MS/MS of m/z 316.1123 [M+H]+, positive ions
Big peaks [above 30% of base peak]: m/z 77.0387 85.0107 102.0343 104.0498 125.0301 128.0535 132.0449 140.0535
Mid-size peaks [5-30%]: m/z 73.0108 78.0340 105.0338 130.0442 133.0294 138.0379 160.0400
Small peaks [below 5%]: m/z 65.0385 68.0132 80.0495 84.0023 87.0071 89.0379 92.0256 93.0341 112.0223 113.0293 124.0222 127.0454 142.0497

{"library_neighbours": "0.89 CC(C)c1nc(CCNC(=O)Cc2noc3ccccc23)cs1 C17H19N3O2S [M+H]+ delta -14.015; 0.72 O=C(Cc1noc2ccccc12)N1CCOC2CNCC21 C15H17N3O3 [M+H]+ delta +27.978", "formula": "C16H17N3O2S", "diagnostic_ions": "77.0387 = phenyl", "groups": "amide; benzene ring; thiazole", "smiles": "CCc1nc(CCNC(=O)Cc2noc3ccccc23)cs1", "instrument": "Bruker timsTOF Pro 2", "collision_energy": "60 eV", "ccs": "172.6"}
